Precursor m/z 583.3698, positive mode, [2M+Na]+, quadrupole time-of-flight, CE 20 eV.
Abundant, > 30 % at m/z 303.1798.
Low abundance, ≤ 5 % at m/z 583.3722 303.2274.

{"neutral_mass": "280.1899", "formula": "C14H24N4O2", "fragments": "303.1798 C14H24N4NaO2+"}
